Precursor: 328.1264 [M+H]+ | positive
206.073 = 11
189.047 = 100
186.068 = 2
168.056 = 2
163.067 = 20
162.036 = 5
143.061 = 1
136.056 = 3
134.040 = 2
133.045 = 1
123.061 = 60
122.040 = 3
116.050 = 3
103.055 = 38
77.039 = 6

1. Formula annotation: C18H15F2N3O
2. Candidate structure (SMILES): CC(NC(=O)c1c[nH]nc1-c1ccccc1F)c1cccc(F)c1
3. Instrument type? Bruker timsTOF Pro 2
4. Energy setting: 40 eV
5. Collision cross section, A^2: 171.8
